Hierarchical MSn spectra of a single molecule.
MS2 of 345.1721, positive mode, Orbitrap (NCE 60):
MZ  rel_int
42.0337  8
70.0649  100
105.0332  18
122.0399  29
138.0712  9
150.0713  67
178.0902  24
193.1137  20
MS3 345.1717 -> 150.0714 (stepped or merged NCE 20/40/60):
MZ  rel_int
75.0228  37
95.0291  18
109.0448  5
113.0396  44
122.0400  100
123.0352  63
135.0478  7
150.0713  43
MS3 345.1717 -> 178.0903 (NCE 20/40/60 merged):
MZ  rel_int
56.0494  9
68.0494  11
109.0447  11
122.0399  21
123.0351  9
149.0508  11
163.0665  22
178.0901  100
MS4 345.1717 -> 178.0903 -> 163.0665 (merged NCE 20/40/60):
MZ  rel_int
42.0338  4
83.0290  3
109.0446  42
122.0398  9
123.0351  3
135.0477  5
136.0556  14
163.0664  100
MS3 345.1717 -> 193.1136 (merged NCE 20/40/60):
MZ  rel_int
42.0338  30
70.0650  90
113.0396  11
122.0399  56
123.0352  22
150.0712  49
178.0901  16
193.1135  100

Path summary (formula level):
C18H22FN4O2+ -(C9H13N3O2)-> C9H9FN+
C18H22FN4O2+ -(C8H11N2O2)-> C10H11FN2+ -(CH3)-> C9H8FN2+
C18H22FN4O2+ -(C7H8N2O2)-> C11H14FN2+
adduct: [M+H]+
formula: C18H21FN4O2
smiles: CC(=NNC(=O)CN1CCN(c2ccc(F)cc2)CC1)c1ccco1
name: 2-[4-(4-fluorophenyl)-1-piperazinyl]-N'-[1-(2-furyl)ethylidene]acetohydrazide
